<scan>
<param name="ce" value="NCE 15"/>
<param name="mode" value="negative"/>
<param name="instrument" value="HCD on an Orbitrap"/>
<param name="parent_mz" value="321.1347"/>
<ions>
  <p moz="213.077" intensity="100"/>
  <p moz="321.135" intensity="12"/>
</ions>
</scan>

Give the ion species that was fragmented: [M-H]-. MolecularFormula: C18H18N4O2. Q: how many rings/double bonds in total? 12. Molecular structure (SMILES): CC(Cc1ccco1)N1CC(O)=C(c2nc3ccccc3[nH]2)C1=N. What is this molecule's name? 4-(1H-benzimidazol-2-yl)-1-[1-(furan-2-yl)propan-2-yl]-5-imino-2,5-dihydro-1H-pyrrol-3-ol.
